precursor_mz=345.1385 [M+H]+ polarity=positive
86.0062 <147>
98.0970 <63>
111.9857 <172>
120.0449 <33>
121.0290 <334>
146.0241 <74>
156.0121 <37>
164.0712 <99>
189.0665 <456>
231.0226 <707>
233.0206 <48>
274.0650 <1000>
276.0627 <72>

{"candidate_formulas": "C17H20N4O2S (+1.5 ppm), C12H24O11 (-1.9 ppm), C9H19ClF2N8O2 (+7.2 ppm); 73 CHNOPSFCl formulas within 10 ppm", "formula": "C17H20N4O2S", "smiles": "O=C(NCCN1CCCC1)c1ccc(NC(=O)c2cscn2)cc1", "instrument": "Bruker timsTOF Pro 2", "collision_energy": "40 eV", "ccs": "190.9"}
